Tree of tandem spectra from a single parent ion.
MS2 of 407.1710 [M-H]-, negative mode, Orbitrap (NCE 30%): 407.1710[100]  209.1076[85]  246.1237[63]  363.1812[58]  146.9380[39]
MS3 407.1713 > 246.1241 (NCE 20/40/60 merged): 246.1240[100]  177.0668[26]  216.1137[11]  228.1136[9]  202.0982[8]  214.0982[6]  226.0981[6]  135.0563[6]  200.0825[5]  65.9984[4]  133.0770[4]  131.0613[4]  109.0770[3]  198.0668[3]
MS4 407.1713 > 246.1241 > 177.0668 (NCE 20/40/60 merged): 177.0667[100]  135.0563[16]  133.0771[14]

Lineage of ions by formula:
C22H23N4O4- -(C9H7NO2)-> C13H16N3O2-
formula	C22H24N4O4
class	Organoheterocyclic compounds > Pyridopyrimidines
smiles	Cc1cc(C(C)Nc2ccccc2C(=O)O)c2nc(N3CCOCC3)cc(=O)n2c1
